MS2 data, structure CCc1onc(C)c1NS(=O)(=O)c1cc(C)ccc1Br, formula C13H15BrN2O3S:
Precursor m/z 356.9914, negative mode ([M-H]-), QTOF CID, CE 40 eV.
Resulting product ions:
+++ [over 30%] at m/z 78.9188 [Br-].
++ [5 to 30%] at m/z 142.8800, 232.9274 [C7H6BrO2S-].
Ion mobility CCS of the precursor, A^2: 165.5
